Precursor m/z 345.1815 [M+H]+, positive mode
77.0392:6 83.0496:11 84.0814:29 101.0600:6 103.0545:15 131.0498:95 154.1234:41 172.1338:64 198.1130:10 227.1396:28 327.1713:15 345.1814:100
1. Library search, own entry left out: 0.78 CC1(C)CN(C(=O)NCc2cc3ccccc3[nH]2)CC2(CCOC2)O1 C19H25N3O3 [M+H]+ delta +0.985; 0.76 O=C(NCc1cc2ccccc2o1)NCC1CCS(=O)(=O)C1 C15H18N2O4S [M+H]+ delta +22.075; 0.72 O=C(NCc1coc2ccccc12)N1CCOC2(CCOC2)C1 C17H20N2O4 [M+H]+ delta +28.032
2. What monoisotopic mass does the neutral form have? 344.1736
3. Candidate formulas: C19H30ClFS (+0.4 ppm), C14H27F3N2O2S (-0.9 ppm), C19H24N2O4 (+1.8 ppm), C12H21FN8O3 (+6.3 ppm), C14H30F2N2OS2 (-7.4 ppm); 52 CHNOPSFCl formulas within 10 ppm
4. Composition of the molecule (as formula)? C19H24N2O4
5. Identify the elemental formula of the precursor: C19H25N2O4+
6. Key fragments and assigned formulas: 172.1338 C9H18NO2+; 154.1234 C9H16NO+; 131.0498 C9H7O+
7. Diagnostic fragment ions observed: 77.0392 = phenyl
8. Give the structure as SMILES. CC1(C)CN(C(=O)NCc2coc3ccccc23)CC2(CCOC2)O1
9. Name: N-[(1-benzofuran-3-yl)methyl]-7,7-dimethyl-2,6-dioxa-9-azaspiro[4.5]decane-9-carboxamide
10. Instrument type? Bruker timsTOF Pro 2
11. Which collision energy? 20/40/60 eV combined
12. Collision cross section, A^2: 177.8
